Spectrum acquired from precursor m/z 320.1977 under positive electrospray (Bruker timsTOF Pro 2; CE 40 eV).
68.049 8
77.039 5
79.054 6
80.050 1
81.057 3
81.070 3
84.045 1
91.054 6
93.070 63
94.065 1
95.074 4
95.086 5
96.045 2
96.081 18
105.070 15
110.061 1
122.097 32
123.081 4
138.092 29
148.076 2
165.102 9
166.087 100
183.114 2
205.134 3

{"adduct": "[M+H]+", "candidate_formulas": "C17H25N3O3 (+2.6 ppm), C14H26F5NO (-9.5 ppm), C22H25NO (-10.0 ppm); 17 CHNOPSFCl formulas within 10 ppm", "formula": "C17H25N3O3", "fragments": "166.087 C9H12NO2+, 138.092 C8H12NO+, 122.097 C8H12N+, 96.081 C6H10N+, 93.070 C7H9+", "smiles": "CCC(NC(=O)N1CC2CC3CC2C1C3O)c1c(C)noc1C"}
